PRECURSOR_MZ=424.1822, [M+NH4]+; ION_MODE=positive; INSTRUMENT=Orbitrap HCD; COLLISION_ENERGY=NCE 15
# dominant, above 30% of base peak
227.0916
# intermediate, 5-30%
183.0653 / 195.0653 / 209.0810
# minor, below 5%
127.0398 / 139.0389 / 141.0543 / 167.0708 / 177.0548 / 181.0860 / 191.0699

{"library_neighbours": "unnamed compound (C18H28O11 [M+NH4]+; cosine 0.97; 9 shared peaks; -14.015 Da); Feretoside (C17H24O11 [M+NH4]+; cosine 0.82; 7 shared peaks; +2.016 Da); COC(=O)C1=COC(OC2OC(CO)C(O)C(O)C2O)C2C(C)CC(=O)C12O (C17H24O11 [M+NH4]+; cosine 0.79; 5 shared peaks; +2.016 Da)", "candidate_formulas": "C14H27ClN8S2 (-1.2 ppm), C17H26O11 (+2.1 ppm), C15H31FO7S2 (-2.8 ppm), C16H22ClF3N6O (-2.9 ppm), C26H24ClFO (-3.9 ppm); 83 CHNOPSFCl formulas within 5 ppm", "formula": "C17H26O11", "smiles": "COC(=O)C1=COC(OC2OC(CO)C(O)C(O)C2O)C2C(C)OC(O)CC12", "name": "Morroniside", "reported_from": "Lonicera tatarica, Lonicera japonica, Cornus officinalis and others"}
